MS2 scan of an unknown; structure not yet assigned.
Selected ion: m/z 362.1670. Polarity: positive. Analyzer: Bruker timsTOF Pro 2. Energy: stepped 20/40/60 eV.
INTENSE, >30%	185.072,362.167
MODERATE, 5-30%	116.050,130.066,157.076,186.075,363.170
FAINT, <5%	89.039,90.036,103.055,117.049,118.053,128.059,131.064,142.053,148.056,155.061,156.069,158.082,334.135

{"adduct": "[M+H]+", "neutral_mass": "361.1590", "fragments": "185.072 C11H9N2O+; 157.076 C10H9N2+; 116.050 C8H6N+", "formula": "C22H20FN3O", "rdbe": "14", "groups": "amide; benzene ring; pyrazole; aryl fluoride", "smiles": "Cc1ccnn1-c1ccc(C(=O)N2CC3(CCC3)c3c(F)cccc32)cc1"}
